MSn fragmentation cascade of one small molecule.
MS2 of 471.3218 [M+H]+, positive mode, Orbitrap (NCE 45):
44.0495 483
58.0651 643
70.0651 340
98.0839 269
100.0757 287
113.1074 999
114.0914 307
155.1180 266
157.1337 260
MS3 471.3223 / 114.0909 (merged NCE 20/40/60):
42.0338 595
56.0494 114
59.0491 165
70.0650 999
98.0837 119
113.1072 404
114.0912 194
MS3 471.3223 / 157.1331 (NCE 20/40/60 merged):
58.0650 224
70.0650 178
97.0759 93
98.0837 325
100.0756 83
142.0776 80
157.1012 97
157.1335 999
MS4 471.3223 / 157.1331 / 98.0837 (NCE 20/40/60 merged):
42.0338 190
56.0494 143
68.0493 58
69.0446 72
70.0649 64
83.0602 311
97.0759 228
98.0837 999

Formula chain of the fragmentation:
C28H43N2O4+, minus C22H31NO3 gives C6H12NO+
C28H43N2O4+, minus C20H26O3 gives C8H17N2O+, minus C3H7O gives C5H10N2+
{"formula": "C28H42N2O4", "smiles": "Cc1cc(C)c(OCC(O)CN2CCN(CC(O)COc3c(C)cc(C)cc3C)CC2)c(C)c1"}
